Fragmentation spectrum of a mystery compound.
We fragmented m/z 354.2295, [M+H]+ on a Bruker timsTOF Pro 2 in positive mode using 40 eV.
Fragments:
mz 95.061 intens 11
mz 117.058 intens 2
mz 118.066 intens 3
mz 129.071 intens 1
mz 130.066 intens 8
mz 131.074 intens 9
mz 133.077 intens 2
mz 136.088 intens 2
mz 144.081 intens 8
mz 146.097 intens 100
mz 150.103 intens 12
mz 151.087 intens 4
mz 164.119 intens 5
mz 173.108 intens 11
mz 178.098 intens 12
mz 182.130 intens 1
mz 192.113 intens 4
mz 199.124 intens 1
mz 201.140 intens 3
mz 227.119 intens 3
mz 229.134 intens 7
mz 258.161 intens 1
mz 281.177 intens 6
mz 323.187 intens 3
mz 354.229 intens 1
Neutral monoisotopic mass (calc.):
353.2216
Report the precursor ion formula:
C20H28N5O+
Key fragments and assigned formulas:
178.098 C9H12N3O+; 173.108 C11H13N2+; 150.103 C8H12N3+; 146.097 C10H12N+; 95.061 C5H7N2+
Give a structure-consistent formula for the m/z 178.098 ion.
C9H12N3O+
m/z 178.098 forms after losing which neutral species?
C11H16N2
Identify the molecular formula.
C20H27N5O
How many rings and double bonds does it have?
10
Elucidated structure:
CN1C(=O)CCC(NC2CCc3cccnc3CC2)C1c1ccnn1C
